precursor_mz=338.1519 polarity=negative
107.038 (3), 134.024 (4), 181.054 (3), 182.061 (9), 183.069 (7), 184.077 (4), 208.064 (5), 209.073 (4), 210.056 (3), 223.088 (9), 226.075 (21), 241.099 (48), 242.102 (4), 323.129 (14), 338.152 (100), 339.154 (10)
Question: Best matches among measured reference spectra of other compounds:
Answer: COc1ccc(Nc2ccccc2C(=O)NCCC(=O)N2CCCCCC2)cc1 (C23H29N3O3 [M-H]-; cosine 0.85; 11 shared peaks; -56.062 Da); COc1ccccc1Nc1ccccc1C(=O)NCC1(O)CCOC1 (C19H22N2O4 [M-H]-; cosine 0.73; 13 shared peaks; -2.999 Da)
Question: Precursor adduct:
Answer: [M-H]-
Question: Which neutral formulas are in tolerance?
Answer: C19H21N3O3 (+2.6 ppm), C13H23F2N3O5 (-4.1 ppm), C11H25N5O5S (+4.5 ppm); 44 CHNOPSFCl formulas within 10 ppm
Question: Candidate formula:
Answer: C19H21N3O3
Question: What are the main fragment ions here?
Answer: 323.129 C18H17N3O3-; 241.099 C14H13N2O2-; 226.075 C13H10N2O2-
Question: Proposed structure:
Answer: COc1ccccc1Nc1ccccc1C(=O)N1CCC(C(N)=O)C1
Question: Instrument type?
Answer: Bruker timsTOF Pro 2
Question: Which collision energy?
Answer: 20/40/60 eV combined
Question: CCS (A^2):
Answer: 178.7
